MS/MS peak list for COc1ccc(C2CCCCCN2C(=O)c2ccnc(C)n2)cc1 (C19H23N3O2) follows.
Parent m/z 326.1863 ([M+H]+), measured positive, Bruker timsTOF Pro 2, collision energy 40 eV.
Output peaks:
Product m/z    rel_int        Annotation
204.1387       31.9           C13H18NO+
201.1024       6.4            C12H13N2O+
150.0670       7.8            C7H8N3O+
147.0808       16.6           C10H11O+
135.0808       4.2            C9H11O+
121.0651       100.0          C8H9O+
95.0607        46.5           C5H7N2+
93.0451        36.5           C5H5N2+
91.0546        12.4           C7H7+
81.0701        5.2            C6H9+
79.0542        4.1            C6H7+
77.0388        4.2            C6H5+
